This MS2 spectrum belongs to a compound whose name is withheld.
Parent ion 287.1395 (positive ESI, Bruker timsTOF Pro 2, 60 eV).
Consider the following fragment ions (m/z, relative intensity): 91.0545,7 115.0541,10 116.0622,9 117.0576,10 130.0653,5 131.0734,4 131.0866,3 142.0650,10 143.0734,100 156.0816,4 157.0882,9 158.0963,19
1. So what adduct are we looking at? [M+H]+
2. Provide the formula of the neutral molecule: C16H18N2O3
3. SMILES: Cc1cccc2[nH]cc(CCNC(=O)C3CC3C(=O)O)c12
